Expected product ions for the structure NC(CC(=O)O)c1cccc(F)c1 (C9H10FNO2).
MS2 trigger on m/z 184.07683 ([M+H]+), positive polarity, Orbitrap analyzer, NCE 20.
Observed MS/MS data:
strong (>30%): 125.03944
medium (5-30%): 43.01766 167.05028
weak (<5%): 97.04452 124.05548 149.03956
